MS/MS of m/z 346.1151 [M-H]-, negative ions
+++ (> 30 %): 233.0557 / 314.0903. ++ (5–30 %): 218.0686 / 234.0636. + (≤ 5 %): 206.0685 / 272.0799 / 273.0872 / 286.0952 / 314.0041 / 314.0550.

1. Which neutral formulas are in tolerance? C15H17N5O5 (-1.7 ppm), C14H21NO9 (+2.1 ppm), C9H26N5O3PS2 (+2.6 ppm), C21H15F2N3 (-3.0 ppm), C16H21N5S2 (-4.2 ppm); 32 CHNOPSFCl formulas within 5 ppm
2. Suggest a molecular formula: C15H17N5O5
3. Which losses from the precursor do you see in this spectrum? CH4O (methanol) to 314.0903
4. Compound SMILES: COC(=O)Cn1c(NCc2ccco2)nc2c1c(=O)n(C)c(=O)n2C
5. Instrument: Orbitrap ID-X
6. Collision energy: NCE 30
